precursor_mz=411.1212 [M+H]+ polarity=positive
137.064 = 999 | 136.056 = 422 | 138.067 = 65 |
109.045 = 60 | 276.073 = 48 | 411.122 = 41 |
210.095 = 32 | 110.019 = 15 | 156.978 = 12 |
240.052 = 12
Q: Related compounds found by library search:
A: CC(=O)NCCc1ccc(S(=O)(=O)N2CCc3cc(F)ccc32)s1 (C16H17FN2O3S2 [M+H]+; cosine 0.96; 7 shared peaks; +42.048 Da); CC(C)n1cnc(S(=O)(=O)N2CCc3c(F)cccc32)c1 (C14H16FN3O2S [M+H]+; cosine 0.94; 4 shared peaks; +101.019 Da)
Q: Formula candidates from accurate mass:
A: C13H29Cl2N2O6P (-0.3 ppm), C19H23FN2O3S2 (+1.2 ppm), C14H23F5N2O2S2 (+4.4 ppm), C16H16F6N4O2 (-9.3 ppm); 218 CHNOPSFCl formulas within 10 ppm
Q: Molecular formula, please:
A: C19H23FN2O3S2
Q: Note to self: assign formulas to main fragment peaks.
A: 276.073 C11H18NO3S2+, 136.056 C8H7FN+, 109.045 C7H6F+
Q: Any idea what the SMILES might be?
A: C1CN(S(=O)(=O)c2ccc(CCNC(=O)C(C)(C)C)s2)c2ccc(F)cc21
Q: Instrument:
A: Bruker timsTOF Pro 2
Q: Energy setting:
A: stepped 20/40/60 eV
Q: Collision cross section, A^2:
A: 198.5
